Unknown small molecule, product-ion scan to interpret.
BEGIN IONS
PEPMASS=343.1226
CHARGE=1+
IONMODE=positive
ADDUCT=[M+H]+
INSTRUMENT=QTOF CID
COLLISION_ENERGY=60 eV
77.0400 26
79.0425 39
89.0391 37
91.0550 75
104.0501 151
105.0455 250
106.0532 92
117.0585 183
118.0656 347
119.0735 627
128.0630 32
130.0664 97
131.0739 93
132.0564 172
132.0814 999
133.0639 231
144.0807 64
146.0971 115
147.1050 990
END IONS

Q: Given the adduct [M+H]+, what is the neutral mass? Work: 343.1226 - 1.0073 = 342.1153 Da.
78 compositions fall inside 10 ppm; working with C17H18N4O2S (+0.8 ppm; RDBE 11).
Fragments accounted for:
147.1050 C10H13N+, loss of C7H6N3O2S
132.0814 C9H10N+, loss of C8H9N3O2S
119.0735 C8H9N+, loss of C9H10N3O2S
118.0656 C8H8N+, loss of C9H11N3O2S
117.0585 C8H7N+, loss of C9H12N3O2S
Product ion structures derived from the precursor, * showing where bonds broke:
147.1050 *c1ccc2c(c1)N(C)CCC2
132.0814 *c1ccc2c(c1)N(*)CCC2
Best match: CN1CCCc2ccc(S(=O)(=O)Nc3ccc4[nH]ncc4c3)cc21 [C17H18N4O2S]
